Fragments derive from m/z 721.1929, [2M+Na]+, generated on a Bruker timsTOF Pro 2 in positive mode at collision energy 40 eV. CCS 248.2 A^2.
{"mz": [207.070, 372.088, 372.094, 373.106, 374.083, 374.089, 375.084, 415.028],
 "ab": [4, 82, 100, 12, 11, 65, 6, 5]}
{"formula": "C17H20ClN3OS", "smiles": "Cc1ccc(C(=O)NC2CCN(Cc3ccncc3Cl)CC2)s1"}
